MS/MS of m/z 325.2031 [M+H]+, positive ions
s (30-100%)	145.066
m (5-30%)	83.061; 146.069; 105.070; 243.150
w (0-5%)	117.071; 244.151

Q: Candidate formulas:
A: C16H33FOS2 (+0.4 ppm), C19H24N4O (+2.5 ppm), C19H32S2 (+3.9 ppm), C11H28N6O3S (+4.5 ppm), C14H24F4N4 (+6.5 ppm); 24 CHNOPSFCl formulas within 10 ppm
Q: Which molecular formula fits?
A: C19H24N4O
Q: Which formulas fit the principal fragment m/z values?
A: 145.066 C10H9O+; 105.070 C8H9+; 83.061 C4H7N2+
Q: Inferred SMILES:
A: C1CCc2cc(C(=O)N3CCN(C)C(c4nccn4C)C3)ccc21
Q: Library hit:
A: 4-(2,3-dihydro-1H-indene-5-carbonyl)-1-methyl-2-(1-methyl-1H-imidazol-2-yl)piperazine
Q: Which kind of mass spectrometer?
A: Bruker timsTOF Pro 2
Q: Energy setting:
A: 40 eV
Q: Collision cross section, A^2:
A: 180.4
